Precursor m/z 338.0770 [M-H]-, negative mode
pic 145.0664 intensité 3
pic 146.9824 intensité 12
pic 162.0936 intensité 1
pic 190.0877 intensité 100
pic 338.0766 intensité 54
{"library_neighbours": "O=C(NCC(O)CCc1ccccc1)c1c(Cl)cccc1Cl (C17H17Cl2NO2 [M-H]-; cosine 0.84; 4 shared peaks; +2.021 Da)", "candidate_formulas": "C17H16ClF2NO2 (+1.5 ppm), C16H16F2NO3P (+2.0 ppm), C18H9N7O (-7.6 ppm), C7H20Cl2FN7OS (+9.3 ppm), C9H17F4N3O4S (-9.8 ppm); 87 CHNOPSFCl formulas within 10 ppm", "formula": "C17H16ClF2NO2", "smiles": "O=C(NCC(O)CCc1ccccc1)c1cc(F)c(F)cc1Cl", "instrument": "Bruker timsTOF Pro 2", "collision_energy": "20 eV", "ccs": "188.5"}
